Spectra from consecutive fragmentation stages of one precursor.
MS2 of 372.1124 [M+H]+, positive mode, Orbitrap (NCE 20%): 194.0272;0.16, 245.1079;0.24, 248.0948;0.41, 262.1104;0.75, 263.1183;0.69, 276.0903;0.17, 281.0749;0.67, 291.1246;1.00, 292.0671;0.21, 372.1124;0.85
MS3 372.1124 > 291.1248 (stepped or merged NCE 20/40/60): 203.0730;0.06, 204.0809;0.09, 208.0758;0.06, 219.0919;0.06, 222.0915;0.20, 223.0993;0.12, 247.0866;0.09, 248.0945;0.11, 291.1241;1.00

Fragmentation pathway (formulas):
C17H18N5O3S+ -(H3NO2S)-> C17H15N4O+
formula: C17H17N5O3S
smiles: Cc1cc(S(N)(=O)=O)cc(NC(=O)c2cccc(-n3ccnn3)c2)c1C
